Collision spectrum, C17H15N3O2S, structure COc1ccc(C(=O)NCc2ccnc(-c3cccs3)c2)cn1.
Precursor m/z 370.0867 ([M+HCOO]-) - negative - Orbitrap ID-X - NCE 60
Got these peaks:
44.998 100
160.022 80 C9H6NS-
94.029 38 C5H4NO-
76.019 33 C5H2N-
215.027 15 C11H7N2OS-
93.021 6 C5H3NO-
50.003 6
121.016 5 C6H3NO2-
